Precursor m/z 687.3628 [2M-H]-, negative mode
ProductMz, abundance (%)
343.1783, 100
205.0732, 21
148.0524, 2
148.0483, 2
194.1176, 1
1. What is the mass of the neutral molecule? 344.1848
2. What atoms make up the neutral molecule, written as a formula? C18H24N4O3
3. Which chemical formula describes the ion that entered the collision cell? C36H47N8O6-
4. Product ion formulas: 343.1783 C18H23N4O3-, 205.0732 C9H9N4O2-
5. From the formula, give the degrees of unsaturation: 9
6. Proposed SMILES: O=C(CCC1CCCCC1)NCC(=O)Nc1ccc2[nH]c(=O)[nH]c2c1
7. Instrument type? Bruker timsTOF Pro 2
8. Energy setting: 20/40/60 eV combined
9. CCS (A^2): 250.8
